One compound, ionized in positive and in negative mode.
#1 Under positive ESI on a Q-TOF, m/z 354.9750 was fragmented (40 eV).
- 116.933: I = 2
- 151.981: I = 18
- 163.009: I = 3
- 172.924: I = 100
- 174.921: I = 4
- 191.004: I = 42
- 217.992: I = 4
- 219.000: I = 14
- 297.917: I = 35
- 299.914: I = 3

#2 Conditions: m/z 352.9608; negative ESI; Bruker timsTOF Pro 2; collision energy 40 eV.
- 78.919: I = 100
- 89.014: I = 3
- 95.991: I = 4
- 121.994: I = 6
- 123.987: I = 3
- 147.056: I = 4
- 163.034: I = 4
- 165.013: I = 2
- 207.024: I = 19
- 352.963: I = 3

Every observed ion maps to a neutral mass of 353.9677 from 354.9750 as [M+H]+; 353.9681 from 352.9608 as [M-H]-.
1. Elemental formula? C13H11BrN2O3S
2. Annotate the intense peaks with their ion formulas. from the [M+H]+ precursor, 297.917 C10H5BrNO3S+, 217.992 C10H4NO3S+, 172.924 C5H2BrO2+, 151.981 C6H2NO2S+
3. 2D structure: O=C(Nc1sccc1C(=O)NC1CC1)c1ccc(Br)o1
4. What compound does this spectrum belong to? 5-bromo-N-[3-(cyclopropylcarbamoyl)thiophen-2-yl]furan-2-carboxamide
